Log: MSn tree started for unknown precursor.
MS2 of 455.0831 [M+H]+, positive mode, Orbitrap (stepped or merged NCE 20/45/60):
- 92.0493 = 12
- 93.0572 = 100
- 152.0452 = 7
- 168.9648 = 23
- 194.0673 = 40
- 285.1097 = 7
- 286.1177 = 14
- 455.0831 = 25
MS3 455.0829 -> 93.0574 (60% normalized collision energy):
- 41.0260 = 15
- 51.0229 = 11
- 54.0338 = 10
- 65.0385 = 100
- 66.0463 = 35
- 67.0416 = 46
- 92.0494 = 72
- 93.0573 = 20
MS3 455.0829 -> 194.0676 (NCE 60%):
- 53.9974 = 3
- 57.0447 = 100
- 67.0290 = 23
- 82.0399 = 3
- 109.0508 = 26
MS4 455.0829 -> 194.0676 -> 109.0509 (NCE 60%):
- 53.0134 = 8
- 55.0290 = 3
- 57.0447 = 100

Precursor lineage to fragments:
C20H20BrN6O2+ -(C14H13BrN5O2)-> C6H7N+
C20H20BrN6O2+ -(C13H12BrN)-> C7H8N5O2+
1. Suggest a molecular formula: C20H19BrN6O2
2. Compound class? Purines and purine derivatives
3. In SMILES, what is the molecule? Cn1c(=O)c2c(nc(NCc3cccnc3)n2Cc2cccc(Br)c2)n(C)c1=O
